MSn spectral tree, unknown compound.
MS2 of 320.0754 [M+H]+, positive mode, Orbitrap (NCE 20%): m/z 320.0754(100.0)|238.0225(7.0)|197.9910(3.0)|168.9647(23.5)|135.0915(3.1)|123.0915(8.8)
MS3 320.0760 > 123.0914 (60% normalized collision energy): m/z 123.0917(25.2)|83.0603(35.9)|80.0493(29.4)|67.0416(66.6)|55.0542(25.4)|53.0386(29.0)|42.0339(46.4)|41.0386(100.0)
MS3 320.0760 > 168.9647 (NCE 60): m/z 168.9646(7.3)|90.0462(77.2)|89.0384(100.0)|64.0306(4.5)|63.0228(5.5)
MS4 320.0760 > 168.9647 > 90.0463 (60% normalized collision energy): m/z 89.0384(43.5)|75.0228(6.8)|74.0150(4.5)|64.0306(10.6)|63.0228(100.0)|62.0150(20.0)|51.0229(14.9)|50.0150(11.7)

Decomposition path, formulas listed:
C15H19BrN3+ -(C8H8BrN)-> C7H11N2+
C15H19BrN3+ -(C8H13N3)-> C7H6Br+ -(Br)-> C7H6+
Formula: C15H18BrN3
Smiles: Cc1nccn1CC1CN(Cc2ccccc2Br)C1
